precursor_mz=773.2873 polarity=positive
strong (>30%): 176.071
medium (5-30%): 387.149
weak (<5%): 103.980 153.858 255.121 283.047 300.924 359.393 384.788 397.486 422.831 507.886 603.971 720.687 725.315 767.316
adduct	[2M+H]+
formula	C21H23ClN2O3
precursor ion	C42H47Cl2N4O6+
fragments	176.071 C10H10NO2+
rdbe	11
name	3-[3-(2-chlorophenoxy)piperidine-1-carbonyl]-1,2,5,6,7,8-hexahydroquinolin-2-one
smiles	O=C(c1cc2c([nH]c1=O)CCCC2)N1CCCC(Oc2ccccc2Cl)C1
instrument	Bruker timsTOF Pro 2
collision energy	60 eV
ccs	259.3
